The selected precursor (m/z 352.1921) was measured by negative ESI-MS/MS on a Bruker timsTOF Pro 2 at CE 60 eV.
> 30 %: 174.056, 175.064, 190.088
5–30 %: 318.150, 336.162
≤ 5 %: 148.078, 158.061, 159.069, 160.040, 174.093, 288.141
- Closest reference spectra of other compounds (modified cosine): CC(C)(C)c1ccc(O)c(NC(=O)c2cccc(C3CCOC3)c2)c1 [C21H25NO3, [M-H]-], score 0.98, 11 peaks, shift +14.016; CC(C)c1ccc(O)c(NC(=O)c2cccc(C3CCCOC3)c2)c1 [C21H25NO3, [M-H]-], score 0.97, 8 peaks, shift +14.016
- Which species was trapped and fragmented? [M-H]-
- What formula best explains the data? C22H27NO3
- Please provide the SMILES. CC(C)(C)c1ccc(O)c(NC(=O)c2cccc(C3CCCOC3)c2)c1
- What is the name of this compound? N-(5-tert-butyl-2-hydroxyphenyl)-3-(oxan-3-yl)benzamide
